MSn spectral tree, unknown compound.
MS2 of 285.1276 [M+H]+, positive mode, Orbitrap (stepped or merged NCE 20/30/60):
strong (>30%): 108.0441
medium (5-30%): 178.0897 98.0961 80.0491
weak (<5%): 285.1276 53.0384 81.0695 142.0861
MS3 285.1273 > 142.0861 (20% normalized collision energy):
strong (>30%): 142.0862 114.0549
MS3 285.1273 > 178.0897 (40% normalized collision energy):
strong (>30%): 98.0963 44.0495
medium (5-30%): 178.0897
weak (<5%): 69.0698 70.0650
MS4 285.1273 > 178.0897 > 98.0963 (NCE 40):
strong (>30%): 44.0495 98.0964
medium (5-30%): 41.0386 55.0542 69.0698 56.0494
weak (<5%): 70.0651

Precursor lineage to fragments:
C13H21N2O3S+ -(C6H5NO)-> C7H16NO2S+ -(CH4O2S)-> C6H12N+
formula: C13H20N2O3S
smiles: C(=O)(c1cc[nH]c1C)N1CCCC(S(C)(=O)=O)CC1
